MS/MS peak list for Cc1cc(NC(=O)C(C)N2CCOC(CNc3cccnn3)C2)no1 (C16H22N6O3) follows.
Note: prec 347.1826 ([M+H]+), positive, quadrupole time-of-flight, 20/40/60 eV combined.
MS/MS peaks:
134.072	999	C7H8N3+
347.184	669	C16H23N6O3+
221.140	146	C11H17N4O+
152.082	94	C7H10N3O+
107.061	58	C6H7N2+
108.057	47	C5H6N3+
126.092	40	C7H12NO+
88.076	24	C4H10NO+
